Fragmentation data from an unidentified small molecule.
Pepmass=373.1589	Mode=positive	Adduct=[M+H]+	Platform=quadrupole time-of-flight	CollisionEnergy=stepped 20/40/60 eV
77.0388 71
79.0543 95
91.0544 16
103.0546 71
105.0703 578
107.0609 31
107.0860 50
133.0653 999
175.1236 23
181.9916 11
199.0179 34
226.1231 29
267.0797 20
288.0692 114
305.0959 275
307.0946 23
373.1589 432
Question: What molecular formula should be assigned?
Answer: C20H24N2O3S
Question: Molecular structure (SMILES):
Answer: C1CCCC1NS(=O)(=O)c1ccc(NC(=O)c2cc(C)ccc2C)cc1
